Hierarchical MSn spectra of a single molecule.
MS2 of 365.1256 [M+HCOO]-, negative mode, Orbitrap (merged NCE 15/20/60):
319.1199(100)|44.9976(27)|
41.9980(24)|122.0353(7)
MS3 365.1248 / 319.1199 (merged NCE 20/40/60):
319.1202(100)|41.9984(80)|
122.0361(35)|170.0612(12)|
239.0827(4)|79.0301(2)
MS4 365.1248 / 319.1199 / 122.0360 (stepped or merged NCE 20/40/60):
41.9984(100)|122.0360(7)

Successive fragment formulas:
C19H17N4O4-, minus CH2O2 gives C18H15N4O2-, minus C13H11NO gives C5H4N3O-
{"formula": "C18H16N4O2", "smiles": "O=C(NCCNC(=O)c1cnccn1)c1ccc2ccccc2c1"}
